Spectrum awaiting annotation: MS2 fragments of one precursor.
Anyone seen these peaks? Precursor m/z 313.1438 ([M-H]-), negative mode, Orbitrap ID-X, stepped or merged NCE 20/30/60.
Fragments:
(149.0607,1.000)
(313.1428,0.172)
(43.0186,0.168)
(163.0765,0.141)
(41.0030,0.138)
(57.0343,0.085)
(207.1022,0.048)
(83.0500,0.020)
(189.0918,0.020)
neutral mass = 314.1518
formula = C19H22O4
class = Phenylpropanoids and polyketides > Diarylheptanoids > Linear diarylheptanoids
name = Platyphyllonol
smiles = c1cc(O)ccc1CCC(=O)CC(O)CCc1ccc(O)cc1
